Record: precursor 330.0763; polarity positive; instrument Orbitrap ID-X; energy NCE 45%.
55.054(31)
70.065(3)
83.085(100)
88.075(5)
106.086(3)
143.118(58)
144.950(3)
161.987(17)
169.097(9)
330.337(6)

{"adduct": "[M+H]+", "neutral_mass": "329.0698", "candidate_formulas": "C12H12F5NO4 (+1.1 ppm), C14H17Cl2N3O2 (-2.3 ppm), C7H14Cl2FN9O (+2.4 ppm), C8H11F4N7OS (+2.5 ppm), C11H20ClNO6S (-2.9 ppm); 41 CHNOPSFCl formulas within 5 ppm", "formula": "C14H17Cl2N3O2", "fragments": "143.118 C7H15N2O+, 83.085 C6H11+, 55.054 C4H7+", "smiles": "O=C(NNC(=O)C1CCCCC1)Nc1ccc(Cl)c(Cl)c1"}
